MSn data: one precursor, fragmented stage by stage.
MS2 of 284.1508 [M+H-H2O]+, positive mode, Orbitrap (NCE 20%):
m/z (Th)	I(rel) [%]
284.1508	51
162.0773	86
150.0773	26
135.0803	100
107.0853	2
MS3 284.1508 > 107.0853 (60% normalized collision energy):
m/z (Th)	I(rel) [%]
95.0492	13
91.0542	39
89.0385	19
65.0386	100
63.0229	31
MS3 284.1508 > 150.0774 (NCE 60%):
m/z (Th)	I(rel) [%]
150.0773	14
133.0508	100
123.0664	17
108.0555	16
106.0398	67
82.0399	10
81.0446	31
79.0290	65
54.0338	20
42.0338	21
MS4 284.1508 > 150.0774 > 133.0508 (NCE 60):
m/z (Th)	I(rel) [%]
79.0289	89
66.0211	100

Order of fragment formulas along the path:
C15H18N5O+ -(C7H7N5O)-> C8H11+
C15H18N5O+ -(C9H10O)-> C6H8N5+ -(H3N)-> C6H5N4+
Formula: C15H19N5O2
Smiles: Cc1cc(C(O)CCNc2ncnc3c2ncn3C)c(C)o1
